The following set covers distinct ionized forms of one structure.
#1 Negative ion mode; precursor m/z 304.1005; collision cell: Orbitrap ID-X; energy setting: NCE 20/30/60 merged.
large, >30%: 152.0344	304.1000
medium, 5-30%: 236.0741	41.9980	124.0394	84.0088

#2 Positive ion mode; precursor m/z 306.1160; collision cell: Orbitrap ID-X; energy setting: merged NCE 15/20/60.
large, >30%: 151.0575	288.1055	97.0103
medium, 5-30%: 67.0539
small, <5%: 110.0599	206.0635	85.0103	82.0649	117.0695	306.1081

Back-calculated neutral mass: 305.1078 from 304.1005 as [M-H]-, 305.1087 from 306.1160 as [M+H]+.
Composition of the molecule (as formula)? C16H19NO3S. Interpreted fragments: from the [M-H]- precursor, 236.0741 C12H14NO2S-; 152.0344 C7H6NO3-; 124.0394 C6H6NO2-; 84.0088 C3H2NO2-; 41.9980 CNO-. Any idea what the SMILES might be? O=C(NCC(O)c1ccoc1)C1(c2cccs2)CCCC1.
